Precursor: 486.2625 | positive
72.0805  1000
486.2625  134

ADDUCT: [M+H]+
FORMULA: C27H31N7O2
FRAGMENTS: 72.0805 C4H10N+
CLASS: Anilides
SMILES: C=CC(=O)Nc1cc(Nc2nccc(-c3c[nH]c4ccccc34)n2)c(OC)cc1N(C)CCN(C)C
INSTRUMENT: Orbitrap ID-X
COLLISION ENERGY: NCE 20%
